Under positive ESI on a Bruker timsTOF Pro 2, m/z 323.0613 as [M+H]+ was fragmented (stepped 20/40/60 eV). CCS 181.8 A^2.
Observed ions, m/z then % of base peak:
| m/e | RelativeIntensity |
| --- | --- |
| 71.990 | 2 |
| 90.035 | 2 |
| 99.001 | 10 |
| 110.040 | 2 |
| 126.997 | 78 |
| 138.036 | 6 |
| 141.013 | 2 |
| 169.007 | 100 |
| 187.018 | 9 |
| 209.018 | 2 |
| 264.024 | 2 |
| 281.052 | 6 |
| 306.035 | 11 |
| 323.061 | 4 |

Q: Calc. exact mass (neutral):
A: 322.0536
Q: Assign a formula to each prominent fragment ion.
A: 306.035 C13H9FN3O3S+, 169.007 C6H5N2O2S+, 99.001 C3H3N2S+
Q: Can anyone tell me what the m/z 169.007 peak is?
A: C6H5N2O2S+
Q: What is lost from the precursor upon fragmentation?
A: H3N (ammonia) to 306.035
Q: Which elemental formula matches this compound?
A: C13H11FN4O3S
Q: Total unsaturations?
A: 10
Q: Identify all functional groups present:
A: amide; benzene ring; thiazole; aryl fluoride
Q: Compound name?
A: N-(3-carbamoyl-4-fluorophenyl)-2-acetamido-1,3-thiazole-4-carboxamide
Q: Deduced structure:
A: CC(=O)Nc1nc(C(=O)Nc2ccc(F)c(C(N)=O)c2)cs1
